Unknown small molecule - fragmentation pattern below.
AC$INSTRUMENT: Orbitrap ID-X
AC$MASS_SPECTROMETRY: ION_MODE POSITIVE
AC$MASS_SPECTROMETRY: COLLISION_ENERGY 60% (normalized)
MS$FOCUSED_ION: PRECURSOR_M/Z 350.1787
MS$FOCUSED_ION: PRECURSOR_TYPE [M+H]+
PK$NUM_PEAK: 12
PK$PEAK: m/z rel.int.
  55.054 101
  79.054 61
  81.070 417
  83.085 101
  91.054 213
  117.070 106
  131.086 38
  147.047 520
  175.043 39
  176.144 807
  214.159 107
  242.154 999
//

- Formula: C19H27NO3S
- Propose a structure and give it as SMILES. c1(CC2CCN(C(=O)CC3CCCS(=O)(=O)C3)CC2)ccccc1
